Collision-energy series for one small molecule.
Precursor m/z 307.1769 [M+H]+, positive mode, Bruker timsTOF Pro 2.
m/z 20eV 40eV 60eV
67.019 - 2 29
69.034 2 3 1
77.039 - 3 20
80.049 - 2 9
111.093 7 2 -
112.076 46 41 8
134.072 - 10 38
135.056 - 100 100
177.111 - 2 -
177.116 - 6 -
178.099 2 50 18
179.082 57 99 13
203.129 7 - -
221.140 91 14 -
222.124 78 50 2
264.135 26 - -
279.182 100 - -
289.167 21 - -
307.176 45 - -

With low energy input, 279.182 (C14H23N4O2+) is the prominent product ion; with high energy input, 135.056 (C7H7N2O+) is.
{"fragments": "289.167 C15H21N4O2+; 279.182 C14H23N4O2+; 264.135 C13H18N3O3+; 222.124 C11H16N3O2+; 221.140 C11H17N4O+; 179.082 C9H11N2O2+; 178.099 C9H12N3O+; 135.056 C7H7N2O+", "formula": "C15H22N4O3", "smiles": "CC1Cc2c(C(=O)N3CCNC(=O)C3(C)C)n[nH]c2C(C)O1"}
